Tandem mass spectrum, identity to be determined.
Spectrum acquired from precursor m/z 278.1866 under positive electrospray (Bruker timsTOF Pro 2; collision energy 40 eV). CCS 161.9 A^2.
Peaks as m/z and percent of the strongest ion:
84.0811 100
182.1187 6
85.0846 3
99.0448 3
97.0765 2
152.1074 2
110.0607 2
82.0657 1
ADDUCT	[M+H]+
NEUTRAL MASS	277.1790
PRECURSOR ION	C15H24N3O2+
FRAGMENTS	182.1187 C10H16NO2+, 84.0811 C5H10N+
FORMULA	C15H23N3O2
SMILES	Cc1cc(C)n(C2CCCN(C(=O)C3CCOC3)C2)n1
NAME	3-(3,5-dimethyl-1H-pyrazol-1-yl)-1-(oxolane-3-carbonyl)piperidine
